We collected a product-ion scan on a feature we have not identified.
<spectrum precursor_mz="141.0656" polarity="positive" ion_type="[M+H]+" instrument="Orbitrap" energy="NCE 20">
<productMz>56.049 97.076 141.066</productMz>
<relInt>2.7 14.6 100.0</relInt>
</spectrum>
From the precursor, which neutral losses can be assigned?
CO2 (carbon dioxide) to 97.076
Which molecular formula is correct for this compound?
C6H8N2O2
Which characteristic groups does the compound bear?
carboxylic acid; imidazole
Structure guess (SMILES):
Cc1ncc(C(=O)O)n1C
